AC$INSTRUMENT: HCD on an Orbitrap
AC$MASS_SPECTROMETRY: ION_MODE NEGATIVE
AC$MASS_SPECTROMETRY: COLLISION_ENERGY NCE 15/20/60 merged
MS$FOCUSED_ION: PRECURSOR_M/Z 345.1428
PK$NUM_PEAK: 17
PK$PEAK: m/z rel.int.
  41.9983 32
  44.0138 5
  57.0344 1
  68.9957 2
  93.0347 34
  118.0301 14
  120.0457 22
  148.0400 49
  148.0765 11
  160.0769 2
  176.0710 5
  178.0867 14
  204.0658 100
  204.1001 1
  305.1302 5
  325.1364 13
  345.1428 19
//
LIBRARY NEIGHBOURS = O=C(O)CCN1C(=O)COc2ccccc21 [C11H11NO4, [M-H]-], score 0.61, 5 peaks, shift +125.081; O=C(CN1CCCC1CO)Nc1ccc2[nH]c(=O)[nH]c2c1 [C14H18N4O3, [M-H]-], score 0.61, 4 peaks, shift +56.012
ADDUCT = [M-H]-
FORMULA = C16H21F3N2O3
PRECURSOR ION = C16H20F3N2O3-
FRAGMENTS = 204.0658 C11H10NO3-, 148.0400 C8H6NO2-, 93.0347 C6H5O-
RDBE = 6
SMILES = CC(C)C(NC(=O)NC1c2ccccc2OCC1CO)C(F)(F)F
